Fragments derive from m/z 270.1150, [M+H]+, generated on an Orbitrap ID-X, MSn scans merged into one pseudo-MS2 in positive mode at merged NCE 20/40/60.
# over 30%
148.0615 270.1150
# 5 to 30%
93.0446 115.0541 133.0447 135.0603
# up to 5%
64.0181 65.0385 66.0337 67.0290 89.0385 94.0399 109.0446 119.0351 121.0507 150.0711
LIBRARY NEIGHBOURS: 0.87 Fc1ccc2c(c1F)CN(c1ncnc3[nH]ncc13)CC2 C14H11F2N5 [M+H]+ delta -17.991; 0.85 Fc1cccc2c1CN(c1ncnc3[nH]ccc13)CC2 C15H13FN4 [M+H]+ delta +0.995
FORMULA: C14H12FN5
SMILES: Fc1cccc2c1CN(c1ncnc3[nH]ncc13)CC2
